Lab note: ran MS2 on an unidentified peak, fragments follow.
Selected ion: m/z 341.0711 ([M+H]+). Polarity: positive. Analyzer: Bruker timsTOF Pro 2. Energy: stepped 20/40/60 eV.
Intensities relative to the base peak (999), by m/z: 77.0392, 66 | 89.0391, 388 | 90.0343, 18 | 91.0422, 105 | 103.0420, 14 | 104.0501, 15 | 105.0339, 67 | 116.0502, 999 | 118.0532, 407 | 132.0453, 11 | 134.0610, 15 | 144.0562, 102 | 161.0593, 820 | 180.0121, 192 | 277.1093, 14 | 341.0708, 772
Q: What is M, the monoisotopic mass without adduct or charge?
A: 340.0630
Q: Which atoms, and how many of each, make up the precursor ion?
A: C16H13N4O3S+
Q: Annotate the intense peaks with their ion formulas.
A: 118.0532 C7H6N2+; 116.0502 C8H6N+; 89.0391 C7H5+
Q: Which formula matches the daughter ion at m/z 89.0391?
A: C7H5+
Q: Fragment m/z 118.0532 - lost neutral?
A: C9H7N2O3S
Q: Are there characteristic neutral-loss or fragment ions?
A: 77.0392 = phenyl
Q: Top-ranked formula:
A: C16H12N4O3S
Q: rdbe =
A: 13
Q: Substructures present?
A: aniline nitrogen; nitrile; sulfonamide; benzene ring
Q: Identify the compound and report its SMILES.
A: Cc1cc(C#N)ccc1S(=O)(=O)Nc1nnc(-c2ccccc2)o1
Q: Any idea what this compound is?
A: 4-cyano-2-methyl-N-(5-phenyl-1,3,4-oxadiazol-2-yl)benzene-1-sulfonamide
